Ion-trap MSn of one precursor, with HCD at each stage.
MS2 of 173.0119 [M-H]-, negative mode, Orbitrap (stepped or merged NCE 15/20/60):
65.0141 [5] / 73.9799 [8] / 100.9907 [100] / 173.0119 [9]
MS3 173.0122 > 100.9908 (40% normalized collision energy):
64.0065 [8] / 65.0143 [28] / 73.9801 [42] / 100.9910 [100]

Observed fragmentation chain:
C6H6ClN2O2- -(C3H4O2)-> C3H2ClN2-
formula: C6H7ClN2O2
smiles: O=C(O)CCn1cc(Cl)cn1
